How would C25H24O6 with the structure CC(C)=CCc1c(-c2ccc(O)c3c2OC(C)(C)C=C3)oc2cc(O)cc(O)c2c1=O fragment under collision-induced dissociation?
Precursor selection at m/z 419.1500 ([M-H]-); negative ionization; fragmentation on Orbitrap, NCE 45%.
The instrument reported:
major, 30-100%	231.065
moderate, 5-30%	125.024, 151.003, 175.076, 187.076, 243.065, 335.055, 349.071, 350.079
minor, 0-5%	152.011, 321.076, 419.149
